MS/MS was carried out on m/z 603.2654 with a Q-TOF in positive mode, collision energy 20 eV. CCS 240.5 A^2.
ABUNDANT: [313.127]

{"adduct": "[2M+Na]+", "neutral_mass": "290.1379", "formula": "C14H18N4O3"}
